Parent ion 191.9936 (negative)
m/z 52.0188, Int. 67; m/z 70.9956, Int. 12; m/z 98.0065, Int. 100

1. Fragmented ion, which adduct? [M-H]-
2. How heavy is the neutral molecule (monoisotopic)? 193.0009
3. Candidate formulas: C6H5F2NO2S (-0.2 ppm), C8H3NO5 (-1.3 ppm)
4. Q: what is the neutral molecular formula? C6H5F2NO2S
5. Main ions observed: 98.0065 C4H4NS-
6. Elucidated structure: Cc1csc(C(F)(F)C(=O)O)n1
7. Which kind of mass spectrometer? Orbitrap ID-X
8. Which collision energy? NCE 60
